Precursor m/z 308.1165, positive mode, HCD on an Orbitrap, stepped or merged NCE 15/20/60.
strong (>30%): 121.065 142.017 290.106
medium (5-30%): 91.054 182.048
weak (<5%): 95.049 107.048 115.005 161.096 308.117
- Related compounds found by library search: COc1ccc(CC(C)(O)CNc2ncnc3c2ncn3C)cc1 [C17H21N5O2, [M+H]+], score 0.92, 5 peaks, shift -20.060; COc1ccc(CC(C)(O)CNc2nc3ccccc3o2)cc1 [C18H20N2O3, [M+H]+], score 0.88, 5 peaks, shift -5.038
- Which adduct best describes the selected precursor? [M+H]+
- Determine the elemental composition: C15H18ClN3O2
- Main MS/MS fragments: 290.106 C15H17ClN3O+; 182.048 C8H9ClN3+; 161.096 C11H13O+; 142.017 C5H5ClN3+; 121.065 C8H9O+; 115.005 C4H4ClN2+; 95.049 C6H7O+; 91.054 C7H7+
- Which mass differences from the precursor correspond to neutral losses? H2O (water) to 290.106
- Can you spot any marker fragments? 121.065 = methoxybenzyl, 91.054 = benzyl/tropylium
- List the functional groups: alcohol, methoxy, benzene ring, pyrimidine, aryl chloride
- Can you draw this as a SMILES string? COc1ccc(CC(C)(O)CNc2ncc(Cl)cn2)cc1
